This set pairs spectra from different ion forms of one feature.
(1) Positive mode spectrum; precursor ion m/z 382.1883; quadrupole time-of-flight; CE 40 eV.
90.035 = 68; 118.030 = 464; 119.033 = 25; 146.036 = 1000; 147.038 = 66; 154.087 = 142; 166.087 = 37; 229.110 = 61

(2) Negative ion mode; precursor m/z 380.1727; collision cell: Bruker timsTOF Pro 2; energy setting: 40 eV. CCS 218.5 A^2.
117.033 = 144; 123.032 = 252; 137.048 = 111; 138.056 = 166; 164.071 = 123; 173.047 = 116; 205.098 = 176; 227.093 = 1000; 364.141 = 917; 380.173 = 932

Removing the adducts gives 381.1810 from 382.1883 as [M+H]+; 381.1800 from 380.1727 as [M-H]-.
FORMULA: C20H23N5O3
FRAGMENTS: from the [M-H]- precursor, 364.141 C19H18N5O3-; 227.093 C12H11N4O-; 205.098 C11H13N2O2-; 138.056 C7H8NO2-; 117.033 C8H5O-
SMILES: COc1cc(NC2CCN(C(=O)c3ccc4[nH]nnc4c3)CC2)cc(OC)c1
